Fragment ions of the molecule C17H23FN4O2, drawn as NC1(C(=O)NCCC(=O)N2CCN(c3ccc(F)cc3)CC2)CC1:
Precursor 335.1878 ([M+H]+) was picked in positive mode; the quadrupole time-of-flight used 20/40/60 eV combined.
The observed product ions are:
# intense, > 30 %
96.045, 138.056, 155.082, 181.114, 335.189
# moderate, 5–30 %
84.045, 95.061, 113.072, 136.056, 137.071, 138.072, 179.098, 207.093, 235.125, 252.151, 317.178
